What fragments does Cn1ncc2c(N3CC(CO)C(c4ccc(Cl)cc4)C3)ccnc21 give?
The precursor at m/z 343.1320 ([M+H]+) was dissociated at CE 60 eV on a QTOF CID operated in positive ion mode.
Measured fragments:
| m/z | rel. int. |
|---|---|
| 105.047 | 50 |
| 115.055 | 33 |
| 117.046 | 37 |
| 119.049 | 32 |
| 125.016 | 63 |
| 131.062 | 36 |
| 132.060 | 124 |
| 133.064 | 358 |
| 148.079 | 69 |
| 149.082 | 46 |
| 160.088 | 57 |
| 161.083 | 999 |
| 187.099 | 44 |
| 201.114 | 38 |
| 311.107 | 47 |
| 343.133 | 41 |
Collision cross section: 185.2
